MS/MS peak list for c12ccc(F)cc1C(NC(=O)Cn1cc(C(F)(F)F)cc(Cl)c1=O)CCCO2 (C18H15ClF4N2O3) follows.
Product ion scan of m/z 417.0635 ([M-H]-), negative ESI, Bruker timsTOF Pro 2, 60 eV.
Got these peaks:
  peak 158.9935 70
  peak 176.0791 3
  peak 195.9779 100
  peak 333.0307 8
Collision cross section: 211.3
